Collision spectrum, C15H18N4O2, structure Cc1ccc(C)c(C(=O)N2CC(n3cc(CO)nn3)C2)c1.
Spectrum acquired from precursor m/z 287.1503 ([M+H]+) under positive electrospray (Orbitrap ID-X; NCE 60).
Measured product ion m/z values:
mass = 79.0539, 95.0489, 103.0539, 105.0696, 123.0801, 133.0645
Intensity = 18, 5, 10, 100, 23, 55
ann = -, -, C8H7+, C8H9+, -, C9H9O+
